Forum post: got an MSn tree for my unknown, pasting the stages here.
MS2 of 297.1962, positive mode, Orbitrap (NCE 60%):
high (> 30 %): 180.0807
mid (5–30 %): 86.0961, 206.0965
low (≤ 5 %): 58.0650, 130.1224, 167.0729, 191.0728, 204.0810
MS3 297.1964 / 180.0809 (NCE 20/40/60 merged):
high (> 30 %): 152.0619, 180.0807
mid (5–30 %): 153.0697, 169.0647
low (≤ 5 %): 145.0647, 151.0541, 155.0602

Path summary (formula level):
C19H25N2O+, minus C6H15NO gives C13H10N+
Q: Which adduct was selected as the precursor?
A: [M+H]+
Q: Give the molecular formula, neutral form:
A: C19H24N2O
Q: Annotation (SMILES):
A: CCN(CC)CC(O)Cn1c2ccccc2c2ccccc21
